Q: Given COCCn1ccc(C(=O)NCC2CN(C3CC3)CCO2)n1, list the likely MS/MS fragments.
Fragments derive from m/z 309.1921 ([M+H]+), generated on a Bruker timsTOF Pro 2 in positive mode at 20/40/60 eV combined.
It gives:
- faint: 79.0553	84.0815	94.0656	98.0605	112.1125	114.0919	138.0920	166.0982
- moderate: 95.0244	155.0820
- intense: 140.1075	153.0663	309.1930
CCS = 182.5
